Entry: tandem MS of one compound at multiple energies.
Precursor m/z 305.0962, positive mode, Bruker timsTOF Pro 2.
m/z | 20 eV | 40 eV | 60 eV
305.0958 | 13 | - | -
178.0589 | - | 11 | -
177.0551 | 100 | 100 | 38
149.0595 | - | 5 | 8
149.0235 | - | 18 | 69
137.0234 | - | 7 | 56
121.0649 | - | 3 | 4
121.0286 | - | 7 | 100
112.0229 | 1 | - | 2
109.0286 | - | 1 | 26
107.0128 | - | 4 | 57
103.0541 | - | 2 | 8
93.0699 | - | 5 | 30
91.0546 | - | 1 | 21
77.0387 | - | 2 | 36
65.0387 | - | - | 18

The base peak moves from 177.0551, C10H9O3+, at the lowest energy to 121.0286, C7H5O2+, at the highest.
Adduct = [M+H]+
Fragments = 177.0551 C10H9O3+; 149.0235 C8H5O3+; 137.0234 C7H5O3+; 121.0286 C7H5O2+; 109.0286 C6H5O2+; 107.0128 C6H3O2+; 93.0699 C7H9+; 91.0546 C7H7+
Formula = C15H16N2O3S
Smiles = Cc1csc(CNC(=O)c2ccc3c(c2)OCCCO3)n1
